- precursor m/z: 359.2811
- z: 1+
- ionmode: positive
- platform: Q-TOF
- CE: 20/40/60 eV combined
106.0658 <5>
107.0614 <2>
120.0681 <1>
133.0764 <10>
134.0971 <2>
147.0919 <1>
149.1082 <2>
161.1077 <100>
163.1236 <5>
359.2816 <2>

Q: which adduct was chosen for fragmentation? [M+H]+. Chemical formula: C21H34N4O. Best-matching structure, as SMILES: CC(C)C1N(C)CC12CC(O)C(NCc1ccc(N3CCCC3)nc1)C2.
